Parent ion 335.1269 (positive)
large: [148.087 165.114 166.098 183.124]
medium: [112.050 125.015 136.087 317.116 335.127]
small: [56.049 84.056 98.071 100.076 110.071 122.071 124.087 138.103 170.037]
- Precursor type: [M+H]+
- Enter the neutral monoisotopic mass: 334.1197
- Candidate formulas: C16H19ClN4O2 (-0.1 ppm), C11H22ClF3N4S (-2.9 ppm), C11H19ClF4N4O (+3.8 ppm), C8H17F3N6O5 (-4.9 ppm); 38 CHNOPSFCl formulas within 5 ppm
- Molecular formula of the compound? C16H19ClN4O2
- What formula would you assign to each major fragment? 183.124 C8H15N4O+, 166.098 C8H12N3O+, 165.114 C8H13N4+, 148.087 C8H10N3+, 125.015 C7H6Cl+
- Can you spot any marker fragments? 125.015 = chlorobenzyl
- SMILES: Cc1nc(C2CCC(CNC(=O)Cc3ccccc3Cl)O2)n[nH]1
- Which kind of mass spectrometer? Orbitrap ID-X
- Which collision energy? 30% (normalized)
